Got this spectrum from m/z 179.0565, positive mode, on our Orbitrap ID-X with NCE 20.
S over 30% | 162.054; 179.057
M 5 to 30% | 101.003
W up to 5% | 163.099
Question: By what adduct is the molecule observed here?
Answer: [M+H]+
Question: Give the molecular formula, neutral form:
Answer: C7H6N4O2
Question: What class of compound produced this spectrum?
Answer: Triazines / Aminotriazines
Question: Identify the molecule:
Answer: Tirapazamine
Question: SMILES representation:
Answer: Nc1n[n+]([O-])c2ccccc2[n+]1[O-]
